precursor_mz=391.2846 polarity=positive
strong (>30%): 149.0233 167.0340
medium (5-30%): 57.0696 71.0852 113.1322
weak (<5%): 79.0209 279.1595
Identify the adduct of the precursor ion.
[M+H]+
Computed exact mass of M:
390.2770
Formulas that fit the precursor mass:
C24H38O4 (+0.8 ppm), C17H38N6O2S (-1.0 ppm), C21H39FO5 (-2.1 ppm), C25H39FS (+4.3 ppm); 13 CHNOPSFCl formulas within 5 ppm
Best-fit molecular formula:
C24H38O4
State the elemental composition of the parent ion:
C24H39O4+
Assign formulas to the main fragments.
167.0340 C8H7O4+; 149.0233 C8H5O3+; 71.0852 C5H11+
Chemotaxonomic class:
Benzene and substituted derivatives
Record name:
Dioctyl phthalate
Proposed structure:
O=C(OCCCCCCCC)c1ccccc1C(=O)OCCCCCCCC
Which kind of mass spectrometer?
Orbitrap ID-X
Energy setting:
NCE 15%
